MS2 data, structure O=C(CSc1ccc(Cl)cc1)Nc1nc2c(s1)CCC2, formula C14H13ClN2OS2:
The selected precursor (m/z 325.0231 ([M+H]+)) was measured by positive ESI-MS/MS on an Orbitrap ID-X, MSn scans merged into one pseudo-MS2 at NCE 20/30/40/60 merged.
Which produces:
**up to 5%** 41.0386; 43.0291; 44.9793; 55.0542; 80.0494; 97.0106; 156.9872
**5 to 30%** 65.0385; 82.0650; 99.0262; 325.0231
**over 30%** 141.0479
